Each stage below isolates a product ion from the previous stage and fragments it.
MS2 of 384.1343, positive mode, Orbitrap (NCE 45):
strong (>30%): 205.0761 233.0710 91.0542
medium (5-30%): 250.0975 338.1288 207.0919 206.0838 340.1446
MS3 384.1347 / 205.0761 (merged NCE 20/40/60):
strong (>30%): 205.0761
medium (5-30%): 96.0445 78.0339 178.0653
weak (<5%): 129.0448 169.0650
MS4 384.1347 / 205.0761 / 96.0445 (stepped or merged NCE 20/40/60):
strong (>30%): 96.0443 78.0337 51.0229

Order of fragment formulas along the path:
C23H18N3O3+, minus C9H9NO3 gives C14H9N2+
1. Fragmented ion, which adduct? [M+H]+
2. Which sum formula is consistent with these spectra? C23H17N3O3
3. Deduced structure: c1ccc2c(C(=O)NC(C(=O)O)c3ccccc3)cc(-c3ccccn3)nc2c1
